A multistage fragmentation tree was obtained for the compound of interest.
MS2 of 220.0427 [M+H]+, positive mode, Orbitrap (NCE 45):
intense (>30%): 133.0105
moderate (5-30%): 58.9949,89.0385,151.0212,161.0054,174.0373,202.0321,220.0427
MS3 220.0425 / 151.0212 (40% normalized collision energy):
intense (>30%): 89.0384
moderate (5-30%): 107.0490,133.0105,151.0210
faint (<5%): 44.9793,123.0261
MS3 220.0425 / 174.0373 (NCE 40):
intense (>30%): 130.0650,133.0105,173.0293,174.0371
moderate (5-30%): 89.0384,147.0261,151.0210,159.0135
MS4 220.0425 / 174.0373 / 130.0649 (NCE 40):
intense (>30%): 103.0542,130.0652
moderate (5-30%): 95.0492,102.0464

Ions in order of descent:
C11H10NO2S+, minus CH2O2 gives C10H8NS+, minus CS gives C9H8N+
- What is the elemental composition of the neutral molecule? C11H9NO2S
- Structure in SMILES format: Cc1nc(C(=O)O)c(-c2ccccc2)s1
